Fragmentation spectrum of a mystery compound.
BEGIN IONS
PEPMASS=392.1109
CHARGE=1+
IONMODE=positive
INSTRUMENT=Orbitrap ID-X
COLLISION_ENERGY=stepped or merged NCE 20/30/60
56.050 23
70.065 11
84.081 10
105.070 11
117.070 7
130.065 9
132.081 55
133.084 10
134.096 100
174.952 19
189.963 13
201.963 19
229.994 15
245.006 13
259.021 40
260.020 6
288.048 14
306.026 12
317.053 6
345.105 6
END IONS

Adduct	[M+H]+
Formula	C18H21N3O3S2
Smiles	O=C(NCC1CNC1)c1sccc1S(=O)(=O)N1CCc2ccccc2C1
